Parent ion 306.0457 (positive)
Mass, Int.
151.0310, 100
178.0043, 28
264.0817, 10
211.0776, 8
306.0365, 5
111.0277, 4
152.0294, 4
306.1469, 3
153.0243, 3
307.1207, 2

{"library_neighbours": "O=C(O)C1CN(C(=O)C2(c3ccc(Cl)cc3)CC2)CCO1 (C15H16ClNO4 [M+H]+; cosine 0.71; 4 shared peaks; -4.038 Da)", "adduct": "[M+Na]+", "neutral_mass": "283.0562", "formula": "C10H13N5OS2", "smiles": "CCc1nnc(NC(=O)N(C)Cc2cscn2)s1", "instrument": "Bruker timsTOF Pro 2", "collision_energy": "20 eV", "ccs": "170.7"}
